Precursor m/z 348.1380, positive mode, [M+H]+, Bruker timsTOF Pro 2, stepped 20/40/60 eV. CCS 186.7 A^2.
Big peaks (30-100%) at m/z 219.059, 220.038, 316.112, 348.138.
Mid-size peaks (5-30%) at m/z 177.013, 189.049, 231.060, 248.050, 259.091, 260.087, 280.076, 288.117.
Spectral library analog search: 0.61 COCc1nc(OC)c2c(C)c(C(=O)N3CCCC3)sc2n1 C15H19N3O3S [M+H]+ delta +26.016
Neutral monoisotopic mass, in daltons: 347.1304
Formulas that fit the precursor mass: C17H21N3O3S (+1.0 ppm), C13H24ClF2NO5 (-1.1 ppm), C16H23ClFNO4 (+2.2 ppm), C14H22FN3O4S (-2.3 ppm), C9H26ClN7OS2 (-6.2 ppm); 70 CHNOPSFCl formulas within 10 ppm
MolecularFormula: C17H21N3O3S
Label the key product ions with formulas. 316.112 C16H18N3O2S+; 288.117 C15H18N3OS+; 280.076 C12H14N3O3S+; 260.087 C13H14N3OS+; 248.050 C11H10N3O2S+; 177.013 C8H5N2OS+
Rings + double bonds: 9
SMILES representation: COCc1nc(OC)c2c(C)c(C(=O)N3CCC34CCC4)sc2n1
